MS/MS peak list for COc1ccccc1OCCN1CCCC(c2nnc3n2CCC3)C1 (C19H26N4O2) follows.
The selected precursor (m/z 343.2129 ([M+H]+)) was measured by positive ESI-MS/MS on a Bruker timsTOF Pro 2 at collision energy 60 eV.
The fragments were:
| MZ | Relative | assignment |
| ---: | ---: | ---: |
| 176.119 | 19 | C10H14N3+ |
| 164.119 | 47 | C9H14N3+ |
| 162.103 | 17 | C9H12N3+ |
| 150.103 | 16 | C8H12N3+ |
| 136.088 | 100 | C7H10N3+ |
| 123.080 | 19 | C8H11O+ |
| 110.097 | 17 | C7H12N+ |
| 110.072 | 51 | C5H8N3+ |
Ion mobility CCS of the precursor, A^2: 181.5
